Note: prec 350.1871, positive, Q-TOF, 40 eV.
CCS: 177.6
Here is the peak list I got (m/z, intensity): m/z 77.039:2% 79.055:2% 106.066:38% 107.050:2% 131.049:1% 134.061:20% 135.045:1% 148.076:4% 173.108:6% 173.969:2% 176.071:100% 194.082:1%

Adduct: [M+H]+
Formula: C21H23N3O2
Groups: amide, aniline nitrogen, benzene ring
Smiles: CC(=O)NCc1cccc(C(=O)N2CCN(C3CC3)c3ccccc32)c1
